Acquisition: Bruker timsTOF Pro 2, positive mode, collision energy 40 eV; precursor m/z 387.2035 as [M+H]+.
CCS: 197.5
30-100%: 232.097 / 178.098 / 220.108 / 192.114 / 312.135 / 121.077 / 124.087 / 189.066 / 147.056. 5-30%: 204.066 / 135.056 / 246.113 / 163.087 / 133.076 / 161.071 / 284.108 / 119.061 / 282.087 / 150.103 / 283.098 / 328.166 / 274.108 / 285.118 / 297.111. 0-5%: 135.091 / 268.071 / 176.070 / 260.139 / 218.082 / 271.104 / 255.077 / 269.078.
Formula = C20H26N4O4
Precursor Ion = C20H27N4O4+
Fragments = 232.097 C13H14NO3+, 220.108 C11H14N3O2+, 178.098 C9H12N3O+
Smiles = CCOc1ccc(NC(=O)C2CCC(=O)N(C)C2c2cnn(C)c2)cc1OC
